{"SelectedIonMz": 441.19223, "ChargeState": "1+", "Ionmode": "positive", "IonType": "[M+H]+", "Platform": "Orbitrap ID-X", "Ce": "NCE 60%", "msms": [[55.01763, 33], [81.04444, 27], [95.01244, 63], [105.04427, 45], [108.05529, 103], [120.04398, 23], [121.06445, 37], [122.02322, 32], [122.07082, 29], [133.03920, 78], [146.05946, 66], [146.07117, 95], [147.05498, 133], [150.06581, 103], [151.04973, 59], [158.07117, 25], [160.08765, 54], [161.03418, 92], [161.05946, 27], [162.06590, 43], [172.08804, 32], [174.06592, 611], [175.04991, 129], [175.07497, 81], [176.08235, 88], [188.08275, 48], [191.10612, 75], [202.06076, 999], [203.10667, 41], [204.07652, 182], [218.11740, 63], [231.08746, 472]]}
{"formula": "C23H25FN4O4", "smiles": "COc1cc(OC)cc(C2(F)CCN(C(=O)c3ccc(=O)n(-c4cnn(C)c4)c3)CC2)c1"}
